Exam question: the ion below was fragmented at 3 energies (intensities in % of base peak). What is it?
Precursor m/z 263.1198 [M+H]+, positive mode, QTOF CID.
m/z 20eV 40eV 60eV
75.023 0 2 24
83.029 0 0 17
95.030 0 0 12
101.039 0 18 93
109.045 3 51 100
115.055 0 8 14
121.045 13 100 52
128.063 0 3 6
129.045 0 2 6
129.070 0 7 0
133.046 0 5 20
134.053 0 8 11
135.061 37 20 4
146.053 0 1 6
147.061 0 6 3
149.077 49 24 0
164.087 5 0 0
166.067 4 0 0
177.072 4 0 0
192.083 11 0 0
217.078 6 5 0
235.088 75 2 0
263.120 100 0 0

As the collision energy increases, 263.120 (C14H16FN2O2+) gives way to 109.045 (C7H6F+) as the dominant ion.
1. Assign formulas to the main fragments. 235.088 C12H12FN2O2+; 149.077 C10H10F+; 135.061 C9H8F+; 134.053 C9H7F+; 133.046 C9H6F+; 121.045 C8H6F+; 109.045 C7H6F+; 101.039 C8H5+
2. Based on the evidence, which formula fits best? C14H15FN2O2
3. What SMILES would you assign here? OCCc1noc(C2(c3cccc(F)c3)CCC2)n1
